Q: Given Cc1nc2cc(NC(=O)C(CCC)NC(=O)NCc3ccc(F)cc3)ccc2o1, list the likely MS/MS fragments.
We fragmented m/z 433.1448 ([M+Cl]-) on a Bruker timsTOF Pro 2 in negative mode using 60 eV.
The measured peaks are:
# above 30% of base peak
246.122 [C13H16N3O2-] 147.057 [C8H7N2O-]
# 5-30%
246.129 246.126 206.050 206.047 97.004
Collision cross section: 206.3
